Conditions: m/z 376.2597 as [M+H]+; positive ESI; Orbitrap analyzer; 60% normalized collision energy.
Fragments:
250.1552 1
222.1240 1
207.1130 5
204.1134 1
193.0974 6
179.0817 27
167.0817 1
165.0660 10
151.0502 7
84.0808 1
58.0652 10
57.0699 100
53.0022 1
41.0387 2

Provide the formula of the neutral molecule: C21H33N3O3. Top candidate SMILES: CCOC(=O)c1ccc(N2CCCN(C(=O)C(C)C(CC)CC)CC2)nc1. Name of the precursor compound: ethyl 6-[4-(3-ethyl-2-methylpentanoyl)-1,4-diazepan-1-yl]pyridine-3-carboxylate.
